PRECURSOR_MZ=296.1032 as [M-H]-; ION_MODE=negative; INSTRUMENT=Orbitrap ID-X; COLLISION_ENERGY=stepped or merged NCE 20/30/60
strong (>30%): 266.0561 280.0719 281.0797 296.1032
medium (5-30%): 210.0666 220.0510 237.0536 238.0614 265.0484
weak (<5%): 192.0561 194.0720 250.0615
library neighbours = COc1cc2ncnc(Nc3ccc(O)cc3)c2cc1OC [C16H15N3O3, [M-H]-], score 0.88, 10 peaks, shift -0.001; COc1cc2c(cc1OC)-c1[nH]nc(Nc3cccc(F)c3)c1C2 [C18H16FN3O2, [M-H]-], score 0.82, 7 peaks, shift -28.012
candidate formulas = C10H16N7O2P (+0.6 ppm), C13H19ClF3NO (-0.8 ppm), C14H17F2N3S (-2.2 ppm), C16H15N3O3 (-2.9 ppm), C8H17ClFN7O2 (-3.9 ppm); 15 CHNOPSFCl formulas within 5 ppm
formula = C16H15N3O3
fragments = 281.0797 C15H11N3O3-; 280.0719 C15H10N3O3-; 266.0561 C14H8N3O3-
neutral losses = CH3 (a methyl radical) to 281.0797
rdbe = 11
class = Benzodiazines
groups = phenol; methoxy; aniline nitrogen; benzene ring; pyrimidine
name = whi-p180
smiles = n1cnc(Nc2cccc(O)c2)c2cc(OC)c(OC)cc12
